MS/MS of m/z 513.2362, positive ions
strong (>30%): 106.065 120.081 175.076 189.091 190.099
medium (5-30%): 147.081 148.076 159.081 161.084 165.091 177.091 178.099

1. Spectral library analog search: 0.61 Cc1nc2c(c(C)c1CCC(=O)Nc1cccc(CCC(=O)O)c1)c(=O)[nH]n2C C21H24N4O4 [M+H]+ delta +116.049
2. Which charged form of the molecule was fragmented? [M+H]+
3. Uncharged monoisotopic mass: 512.2287
4. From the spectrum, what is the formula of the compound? C29H31F3N2O3
5. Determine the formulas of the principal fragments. 190.099 C12H14O2+, 189.091 C12H13O2+, 177.091 C11H13O2+, 175.076 C11H11O2+, 165.091 C10H13O2+, 148.076 C9H10NO+, 120.081 C8H10N+, 106.065 C7H8N+
6. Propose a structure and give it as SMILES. c1ccccc1C(C(=O)NC)N1CCc2cc(OC)c(OC)cc2C1CCc1ccc(C(F)(F)F)cc1
7. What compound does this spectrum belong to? Almorexant
8. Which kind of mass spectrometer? Orbitrap ID-X
9. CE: 60% (normalized)
